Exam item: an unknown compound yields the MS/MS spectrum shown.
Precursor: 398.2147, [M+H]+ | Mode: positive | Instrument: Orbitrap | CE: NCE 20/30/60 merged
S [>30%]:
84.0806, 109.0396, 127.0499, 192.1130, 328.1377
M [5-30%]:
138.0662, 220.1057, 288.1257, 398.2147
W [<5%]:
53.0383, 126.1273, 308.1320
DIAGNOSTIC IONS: 84.0806 = tetrahydropyridinium (piperidine type)
FORMULA: C19H26F3N5O
RDBE: 8
GROUPS: amide, piperidine, pyrazole, trifluoromethyl
SMILES: C1CC(n2ccc(C(F)(F)F)n2)CN(C(=O)c2cc(C)nn2C(CC)CC)C1
